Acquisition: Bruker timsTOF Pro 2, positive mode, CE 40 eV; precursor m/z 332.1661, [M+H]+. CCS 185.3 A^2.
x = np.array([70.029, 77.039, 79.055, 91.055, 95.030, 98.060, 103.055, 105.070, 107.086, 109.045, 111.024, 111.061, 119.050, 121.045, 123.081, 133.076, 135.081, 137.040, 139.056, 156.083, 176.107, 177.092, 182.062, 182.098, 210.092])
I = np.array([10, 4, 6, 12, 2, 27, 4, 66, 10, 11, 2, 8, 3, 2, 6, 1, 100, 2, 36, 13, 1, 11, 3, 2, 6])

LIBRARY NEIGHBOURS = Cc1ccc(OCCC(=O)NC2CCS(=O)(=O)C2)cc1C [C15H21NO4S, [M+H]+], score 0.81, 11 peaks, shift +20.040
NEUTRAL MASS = 331.1584
CANDIDATE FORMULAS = C19H22FNO3 (+1.4 ppm), C14H23ClFN5O (+3.9 ppm), C17H21F4NO (+8.7 ppm); 40 CHNOPSFCl formulas within 10 ppm
FORMULA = C19H22FNO3
FRAGMENTS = 177.092 C11H13O2+, 156.083 C8H11FNO+, 139.056 C8H8FO+, 135.081 C9H11O+, 109.045 C7H6F+, 105.070 C8H9+, 98.060 C5H8NO+, 91.055 C7H7+
DIAGNOSTIC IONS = 109.045 = fluorobenzyl
SMILES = Cc1ccc(C)c(OCCC(=O)NCCOc2ccccc2F)c1
NAME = 3-(2,5-dimethylphenoxy)-N-[2-(2-fluorophenoxy)ethyl]propanamide
